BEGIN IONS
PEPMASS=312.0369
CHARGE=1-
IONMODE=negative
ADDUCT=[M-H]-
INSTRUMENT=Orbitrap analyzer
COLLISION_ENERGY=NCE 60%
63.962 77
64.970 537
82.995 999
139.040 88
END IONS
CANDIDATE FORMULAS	C13H15NO4S2 (-0.2 ppm), C15H14Cl2FNO (+1.7 ppm), C6H12F4N3O5P (-2.9 ppm), C7H12ClF4N3O4 (-3.4 ppm); 31 CHNOPSFCl formulas within 5 ppm
FORMULA	C13H15NO4S2
PRECURSOR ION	C13H14NO4S2-
FRAGMENTS	82.995 C4H3S-, 64.970 HO2S-, 63.962 O2S-
SMILES	COc1ccc(S(=O)(=O)NCc2cccs2)cc1OC
